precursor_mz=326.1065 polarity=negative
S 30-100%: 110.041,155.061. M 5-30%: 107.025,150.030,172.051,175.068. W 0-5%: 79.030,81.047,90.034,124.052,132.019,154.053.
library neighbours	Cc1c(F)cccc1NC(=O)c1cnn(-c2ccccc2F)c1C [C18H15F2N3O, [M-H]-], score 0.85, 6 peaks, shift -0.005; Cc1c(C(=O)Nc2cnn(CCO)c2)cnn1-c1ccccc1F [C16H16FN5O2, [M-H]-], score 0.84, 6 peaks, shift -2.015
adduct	[M-H]-
formula	C16H14FN5O2
smiles	Cc1c(C(=O)Nc2c[nH]c(C(N)=O)c2)cnn1-c1ccccc1F
instrument	Bruker timsTOF Pro 2
collision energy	40 eV
